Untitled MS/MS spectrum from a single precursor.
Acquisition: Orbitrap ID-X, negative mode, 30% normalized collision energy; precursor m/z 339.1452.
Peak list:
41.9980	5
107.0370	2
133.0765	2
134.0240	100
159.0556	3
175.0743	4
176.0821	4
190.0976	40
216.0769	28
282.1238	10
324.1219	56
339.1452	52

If [M-H]- is correct, the neutral compound is 339.1452 + 1.0073 = 340.1525 Da.
Candidate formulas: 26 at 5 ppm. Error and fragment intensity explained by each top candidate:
C12H21N8O2P -0.1 ppm, 78%
C11H17FN10O2 +1.4 ppm, 78%
C18H20N4O3 -3.1 ppm, 100%
C9H22FN8O3P -3.5 ppm, 58%
On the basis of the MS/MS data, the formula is C18H20N4O3 (-3.1 ppm; 11 rings and double bonds).
Assign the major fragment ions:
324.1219 C17H16N4O3-, loss of a methyl radical (CH3)
216.0769 C11H10N3O2-, loss of C7H9NO
190.0976 C10H12N3O-, loss of C8H7NO2
134.0240 C7H4NO2-, loss of C11H15N3O
41.9980 CNO-, loss of C17H19N3O2; cyanate
Correct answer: COc1ccc(NC(=O)Cn2c(C)cc(-c3nnc(C)o3)c2C)cc1 with formula C18H20N4O3
Positional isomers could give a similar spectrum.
